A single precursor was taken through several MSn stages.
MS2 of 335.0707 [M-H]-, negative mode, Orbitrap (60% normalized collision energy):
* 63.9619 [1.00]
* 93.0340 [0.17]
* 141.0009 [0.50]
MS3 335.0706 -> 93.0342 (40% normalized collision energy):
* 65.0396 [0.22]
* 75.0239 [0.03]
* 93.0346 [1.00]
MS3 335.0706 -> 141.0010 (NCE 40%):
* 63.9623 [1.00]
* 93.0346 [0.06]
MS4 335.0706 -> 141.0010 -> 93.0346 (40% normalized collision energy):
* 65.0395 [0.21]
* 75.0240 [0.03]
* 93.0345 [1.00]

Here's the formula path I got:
C15H15N2O5S- -(C9H10N2O4S)-> C6H5O-
C15H15N2O5S- -(C9H10N2O3)-> C6H5O2S- -(OS)-> C6H5O-
Formula: C15H16N2O5S
Smiles: Cc1cc(C2CCCN2S(=O)(=O)c2ccccc2C(=O)O)on1
